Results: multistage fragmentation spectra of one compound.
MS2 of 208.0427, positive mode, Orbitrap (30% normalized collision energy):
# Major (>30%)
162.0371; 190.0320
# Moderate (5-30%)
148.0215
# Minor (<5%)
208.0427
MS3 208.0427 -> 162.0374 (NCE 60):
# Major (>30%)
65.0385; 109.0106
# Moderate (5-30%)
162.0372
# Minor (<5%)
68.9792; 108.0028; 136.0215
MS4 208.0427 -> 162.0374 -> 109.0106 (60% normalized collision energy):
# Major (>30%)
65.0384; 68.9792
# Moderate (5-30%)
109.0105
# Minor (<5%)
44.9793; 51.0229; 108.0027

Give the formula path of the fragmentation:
C10H10NO2S+ -(CH2O2)-> C9H8NS+ -(C3H3N)-> C6H5S+
{"adduct": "[M+H]+", "formula": "C10H9NO2S", "smiles": "s1c(CCC(=O)O)nc2ccccc12"}
